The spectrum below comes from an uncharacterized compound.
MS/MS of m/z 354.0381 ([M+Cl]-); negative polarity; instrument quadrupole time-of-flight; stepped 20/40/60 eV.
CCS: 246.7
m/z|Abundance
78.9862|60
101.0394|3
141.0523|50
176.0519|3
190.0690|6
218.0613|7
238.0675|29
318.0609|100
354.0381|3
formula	C13H15F2NO4S
smiles	Cc1cc(F)c(CC(=O)NC2CS(=O)(=O)CC2O)cc1F
